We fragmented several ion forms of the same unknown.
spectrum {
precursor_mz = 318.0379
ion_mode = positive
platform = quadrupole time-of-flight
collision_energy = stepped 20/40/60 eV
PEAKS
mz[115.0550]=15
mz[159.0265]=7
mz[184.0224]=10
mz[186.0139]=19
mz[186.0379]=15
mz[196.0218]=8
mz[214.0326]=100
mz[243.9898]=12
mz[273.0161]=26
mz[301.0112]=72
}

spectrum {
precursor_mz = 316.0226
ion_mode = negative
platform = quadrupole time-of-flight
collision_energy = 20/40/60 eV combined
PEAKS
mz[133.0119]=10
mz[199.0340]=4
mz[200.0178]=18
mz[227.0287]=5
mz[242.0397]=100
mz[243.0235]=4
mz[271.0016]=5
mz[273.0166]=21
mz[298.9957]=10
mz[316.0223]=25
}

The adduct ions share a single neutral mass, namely 317.0306 from 318.0379 as [M+H]+; 317.0299 from 316.0226 as [M-H]-.
Question: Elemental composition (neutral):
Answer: C14H11N3O2S2
Question: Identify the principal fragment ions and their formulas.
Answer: from the [M-H]- precursor, 298.9957 C14H7N2O2S2-, 273.0166 C13H9N2OS2-, 271.0016 C13H7N2OS2-, 227.0287 C12H7N2OS-, 199.0340 C11H7N2S-
Question: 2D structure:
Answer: NC(=O)CSc1nc(O)c2c(-c3ccccc3)csc2n1
